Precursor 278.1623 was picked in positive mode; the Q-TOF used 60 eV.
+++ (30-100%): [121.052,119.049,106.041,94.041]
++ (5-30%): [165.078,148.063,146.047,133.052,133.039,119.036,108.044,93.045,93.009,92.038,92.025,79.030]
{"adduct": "[M+H]+", "formula": "C13H19N5O2", "smiles": "CCC(C)Cc1nc(-c2cnc(COC)nc2N)no1"}
